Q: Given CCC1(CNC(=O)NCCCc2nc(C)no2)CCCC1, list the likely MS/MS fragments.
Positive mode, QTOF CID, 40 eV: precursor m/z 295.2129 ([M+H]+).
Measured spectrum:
125.072	100
97.077	22
69.034	18
69.070	8
168.078	8
142.098	8
82.053	7
80.050	5
68.050	5
111.117	5
84.044	3
82.065	2
CCS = 176.4
